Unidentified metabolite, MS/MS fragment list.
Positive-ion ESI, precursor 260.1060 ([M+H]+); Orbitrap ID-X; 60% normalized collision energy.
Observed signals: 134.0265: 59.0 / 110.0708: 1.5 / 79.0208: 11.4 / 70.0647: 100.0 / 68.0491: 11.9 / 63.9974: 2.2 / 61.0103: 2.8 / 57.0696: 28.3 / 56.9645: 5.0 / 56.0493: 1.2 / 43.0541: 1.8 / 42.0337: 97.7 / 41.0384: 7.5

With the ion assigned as [M+H]+, the free molecule has mass 260.1060 - 1.0073 = 259.0987.
Candidate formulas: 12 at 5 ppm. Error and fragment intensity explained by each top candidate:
C10H17N3O3S -1.3 ppm, 98%
C11H10FN7 +2.1 ppm, 76%
C8H11F2N7O -2.3 ppm, 76%
Flag: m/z 134.0265 has no C11H10FN7-derived formula; C10H17N3O3S gives C4H8NO2S+.
C10H17N3O3S (-1.3 ppm, RDBE 4) gives the best fit to the product ions.
Observed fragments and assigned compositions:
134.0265 C4H8NO2S+, loss of C6H10N2O
79.0208 C2H7OS+, loss of C8H11N3O2
70.0647 C4H8N+, loss of C6H10N2O3S
68.0491 C4H6N+, loss of C6H12N2O3S
57.0696 C4H9+, loss of C6H9N3O3S; butyl cation
42.0337 C2H4N+, loss of C8H14N2O3S
41.0384 C3H5+, loss of C7H13N3O3S
Give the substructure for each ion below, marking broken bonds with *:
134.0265 *CN1CCCS1(=O)=O
57.0696 *C(C)(C)C
Note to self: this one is CC(C)(C)c1nc(CN2CCCS2(=O)=O)no1, C10H17N3O3S.
